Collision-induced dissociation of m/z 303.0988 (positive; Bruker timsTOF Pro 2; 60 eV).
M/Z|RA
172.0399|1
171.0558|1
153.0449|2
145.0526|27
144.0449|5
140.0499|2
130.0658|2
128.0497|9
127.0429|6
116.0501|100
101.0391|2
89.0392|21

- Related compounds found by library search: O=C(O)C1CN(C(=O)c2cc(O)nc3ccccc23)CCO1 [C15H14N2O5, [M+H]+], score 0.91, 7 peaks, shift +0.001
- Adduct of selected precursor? [M+H]+
- Empirical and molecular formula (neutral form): C15H14N2O5
- Any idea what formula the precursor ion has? C15H15N2O5+
- Annotated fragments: 145.0526 C9H7NO+; 144.0449 C9H6NO+; 128.0497 C9H6N+; 127.0429 C9H5N+; 116.0501 C8H6N+
- Candidate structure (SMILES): O=C(NC1CCOC1C(=O)O)c1cc(O)nc2ccccc12
